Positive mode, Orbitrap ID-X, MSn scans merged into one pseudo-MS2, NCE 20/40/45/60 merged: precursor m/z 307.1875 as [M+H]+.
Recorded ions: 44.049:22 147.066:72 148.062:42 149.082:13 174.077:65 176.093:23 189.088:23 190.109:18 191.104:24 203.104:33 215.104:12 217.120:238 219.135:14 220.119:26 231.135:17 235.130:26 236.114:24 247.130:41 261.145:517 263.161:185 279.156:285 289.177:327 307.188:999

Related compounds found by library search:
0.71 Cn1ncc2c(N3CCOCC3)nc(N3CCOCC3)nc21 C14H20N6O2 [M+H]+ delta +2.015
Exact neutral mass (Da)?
306.1804
Which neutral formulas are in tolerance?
C14H22N6O2 (-0.7 ppm), C9H23ClN10 (+2.1 ppm), C11H23FN6O3 (-4.4 ppm); 9 CHNOPSFCl formulas within 5 ppm
Give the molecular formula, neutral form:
C14H22N6O2
Note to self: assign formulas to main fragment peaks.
289.177 C14H21N6O+; 279.156 C12H19N6O2+; 263.161 C12H19N6O+; 261.145 C12H17N6O+; 247.130 C11H15N6O+; 217.120 C10H13N6+; 174.077 C8H8N5+; 148.062 C6H6N5+
Suggested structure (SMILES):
CCN(CCO)c1nc(N2CCOCC2)c2cnn(C)c2n1
